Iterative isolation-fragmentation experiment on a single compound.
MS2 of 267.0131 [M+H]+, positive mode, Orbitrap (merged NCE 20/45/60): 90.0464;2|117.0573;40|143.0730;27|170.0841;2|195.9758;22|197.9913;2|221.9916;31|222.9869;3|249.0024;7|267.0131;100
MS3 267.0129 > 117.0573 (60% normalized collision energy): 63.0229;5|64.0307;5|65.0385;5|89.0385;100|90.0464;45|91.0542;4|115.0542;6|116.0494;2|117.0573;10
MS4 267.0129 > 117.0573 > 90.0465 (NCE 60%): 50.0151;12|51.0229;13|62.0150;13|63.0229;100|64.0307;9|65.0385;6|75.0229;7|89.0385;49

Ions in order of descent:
C11H12BrN2O+ -(C3H5BrNO)-> C8H7N+ -(CHN)-> C7H6+
formula: C11H11BrN2O
smiles: CC1=NC(C)C(=O)Nc2cc(Br)ccc21
